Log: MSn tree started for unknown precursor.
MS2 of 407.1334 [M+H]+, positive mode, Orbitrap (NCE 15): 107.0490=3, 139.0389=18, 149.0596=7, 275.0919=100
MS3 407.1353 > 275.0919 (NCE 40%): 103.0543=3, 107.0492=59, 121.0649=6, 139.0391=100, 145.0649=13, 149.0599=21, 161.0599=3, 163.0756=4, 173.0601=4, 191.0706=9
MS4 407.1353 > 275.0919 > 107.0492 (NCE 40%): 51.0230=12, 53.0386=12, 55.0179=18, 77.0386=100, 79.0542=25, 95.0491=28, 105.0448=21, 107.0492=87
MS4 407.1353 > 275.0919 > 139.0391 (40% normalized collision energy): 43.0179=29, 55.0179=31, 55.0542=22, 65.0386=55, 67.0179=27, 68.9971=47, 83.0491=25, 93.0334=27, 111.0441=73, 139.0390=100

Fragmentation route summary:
C20H23O9+ -(C5H8O4)-> C15H15O5+ -(C8H8O4)-> C7H7O+
C20H23O9+ -(C5H8O4)-> C15H15O5+ -(C8H8O2)-> C7H7O3+
FORMULA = C20H22O9
SMILES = OCC1OC(Oc2cc(O)c3c(c2)OC(c2ccc(O)cc2)C(O)C3)C(O)C1O
NAME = 3,5-Dihydroxy-2-(4-hydroxyphenyl)-3,4-dihydro-2H-chromen-7-yl pentofuranoside
